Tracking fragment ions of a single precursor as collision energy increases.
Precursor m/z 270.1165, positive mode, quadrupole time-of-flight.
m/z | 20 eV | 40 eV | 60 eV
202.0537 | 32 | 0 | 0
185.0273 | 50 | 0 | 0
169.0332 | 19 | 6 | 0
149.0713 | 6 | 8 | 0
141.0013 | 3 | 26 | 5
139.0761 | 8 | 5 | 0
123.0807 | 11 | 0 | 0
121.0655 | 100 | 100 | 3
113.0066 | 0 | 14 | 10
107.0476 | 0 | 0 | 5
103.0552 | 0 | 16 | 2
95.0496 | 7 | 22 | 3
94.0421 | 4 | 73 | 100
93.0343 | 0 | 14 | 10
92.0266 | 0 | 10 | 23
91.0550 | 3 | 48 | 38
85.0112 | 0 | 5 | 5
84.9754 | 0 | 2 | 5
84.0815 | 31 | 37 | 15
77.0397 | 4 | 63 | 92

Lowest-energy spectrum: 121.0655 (C8H9O+) on top. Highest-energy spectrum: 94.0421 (C6H6O+) on top.
adduct	[M+H]+
fragments	202.0537 C8H12NO3S+, 185.0273 C8H9O3S+, 169.0332 C8H9O2S+, 141.0013 C6H5O2S+, 123.0807 C8H11O+, 121.0655 C8H9O+, 113.0066 C5H5OS+, 103.0552 C8H7+
formula	C13H19NO3S
smiles	CCOc1cccc(S(=O)(=O)NC2CC2CC)c1
